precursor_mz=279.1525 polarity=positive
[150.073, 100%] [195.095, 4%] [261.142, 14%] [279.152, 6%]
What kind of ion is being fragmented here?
[M+H]+
Formula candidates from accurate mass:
C12H20F2N2O3 (+3.7 ppm), C12H23FN2O2S (-4.3 ppm), C8H19FN8S (+5.3 ppm), C11H22N2O6 (-9.2 ppm); 16 CHNOPSFCl formulas within 10 ppm
Formula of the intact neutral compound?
C12H20F2N2O3
Top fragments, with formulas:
261.142 C12H19F2N2O2+; 195.095 C7H13F2N2O2+; 150.073 C6H10F2NO+
Which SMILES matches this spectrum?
CC1(O)CC(NC(=O)C2COCCN2CC(F)F)C1
Which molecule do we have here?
4-(2,2-difluoroethyl)-N-[(1r,3s)-3-hydroxy-3-methylcyclobutyl]morpholine-3-carboxamide
MS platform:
Bruker timsTOF Pro 2
Energy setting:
20 eV
